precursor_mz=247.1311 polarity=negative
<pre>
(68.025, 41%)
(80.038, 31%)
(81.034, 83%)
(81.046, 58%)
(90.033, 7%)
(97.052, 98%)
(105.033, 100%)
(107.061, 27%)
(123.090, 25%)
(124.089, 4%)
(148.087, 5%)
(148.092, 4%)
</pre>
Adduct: [M-H]-
Neutral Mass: 248.1386
Formula: C11H16N6O
Name: 3-(2-methylpropyl)-N-[(4H-1,2,4-triazol-3-yl)methyl]-1H-pyrazole-5-carboxamide
Smiles: CC(C)Cc1cc(C(=O)NCc2nnc[nH]2)[nH]n1
Instrument: Bruker timsTOF Pro 2
Collision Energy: 60 eV
Ccs: 161.9
